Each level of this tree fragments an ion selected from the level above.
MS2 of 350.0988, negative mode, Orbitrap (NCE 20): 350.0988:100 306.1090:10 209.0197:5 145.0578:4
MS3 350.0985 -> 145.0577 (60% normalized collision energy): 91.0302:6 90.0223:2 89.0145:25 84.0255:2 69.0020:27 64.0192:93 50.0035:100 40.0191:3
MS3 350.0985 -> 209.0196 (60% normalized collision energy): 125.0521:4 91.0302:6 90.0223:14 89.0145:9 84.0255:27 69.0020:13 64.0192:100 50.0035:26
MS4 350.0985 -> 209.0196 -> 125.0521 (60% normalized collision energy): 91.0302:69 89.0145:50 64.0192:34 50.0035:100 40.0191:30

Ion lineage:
C13H18F2N3O4S- -(C7H11NO4S)-> C6H7F2N2-
What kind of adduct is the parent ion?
[M-H]-
Suggest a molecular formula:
C13H19F2N3O4S
Structure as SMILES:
c1(S(=O)(=O)N2CCCC(CC(=O)O)C2)c(C(F)F)c(C)nn1C
